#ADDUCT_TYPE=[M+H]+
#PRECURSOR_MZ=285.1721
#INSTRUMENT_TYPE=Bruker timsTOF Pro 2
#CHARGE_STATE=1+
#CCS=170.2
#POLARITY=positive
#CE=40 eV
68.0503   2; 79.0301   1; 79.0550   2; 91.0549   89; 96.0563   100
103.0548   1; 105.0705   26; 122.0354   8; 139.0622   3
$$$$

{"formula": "C16H20N4O", "smiles": "CC(C)CC(NC(=O)Nc1cccnn1)c1ccccc1"}
